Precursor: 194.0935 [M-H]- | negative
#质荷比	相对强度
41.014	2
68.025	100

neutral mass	195.1008
formula	C9H13N3O2
fragments	68.025 C2H2N3-
rdbe	5
smiles	O=C(O)C1CCCCC1n1cncn1
instrument	Orbitrap ID-X
collision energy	60% (normalized)
